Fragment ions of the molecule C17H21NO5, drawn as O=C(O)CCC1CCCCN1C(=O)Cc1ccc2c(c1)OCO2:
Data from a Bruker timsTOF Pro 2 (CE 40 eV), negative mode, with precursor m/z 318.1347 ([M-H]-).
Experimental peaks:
110.0978 7 C7H12N-
138.0911 6 C8H12NO-
156.1032 100 C8H14NO2-
